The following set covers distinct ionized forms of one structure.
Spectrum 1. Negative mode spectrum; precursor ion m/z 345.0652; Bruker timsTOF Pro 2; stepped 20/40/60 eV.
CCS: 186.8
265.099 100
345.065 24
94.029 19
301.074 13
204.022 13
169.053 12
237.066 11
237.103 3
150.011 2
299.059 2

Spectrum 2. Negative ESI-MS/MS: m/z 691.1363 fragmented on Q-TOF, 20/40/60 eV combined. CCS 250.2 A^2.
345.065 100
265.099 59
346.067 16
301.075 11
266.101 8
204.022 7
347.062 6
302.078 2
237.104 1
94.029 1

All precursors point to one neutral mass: 346.0725 from 345.0652 as [M-H]-, 346.0718 from 691.1363 as [2M-H]-.
Assigned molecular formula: C17H15ClN2O4
Interpreted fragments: from the [M-H]- precursor, 301.074 C16H14ClN2O2-, 265.099 C16H13N2O2-, 237.066 C14H9N2O2-, 204.022 C11H7ClNO-, 94.029 C5H4NO-
SMILES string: O=C(O)C1CCCN1C(=O)c1ccc(Oc2ccncc2)c(Cl)c1
